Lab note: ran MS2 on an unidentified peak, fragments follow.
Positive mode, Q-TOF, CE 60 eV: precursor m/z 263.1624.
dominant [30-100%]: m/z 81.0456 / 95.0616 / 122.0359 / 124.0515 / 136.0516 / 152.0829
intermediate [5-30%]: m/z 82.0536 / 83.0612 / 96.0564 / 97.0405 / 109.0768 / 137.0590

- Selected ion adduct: [M+H]+
- Which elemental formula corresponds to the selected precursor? C12H19N6O+
- Major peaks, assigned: 152.0829 C7H10N3O+, 136.0516 C6H6N3O+, 124.0515 C5H6N3O+, 122.0359 C5H4N3O+, 95.0616 C5H7N2+
- Loss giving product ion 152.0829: C5H9N3
- Proposed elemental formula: C12H18N6O
- how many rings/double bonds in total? 7
- Candidate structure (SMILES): CCc1nn(C)cc1NC(=O)NCc1c[nH]nc1C
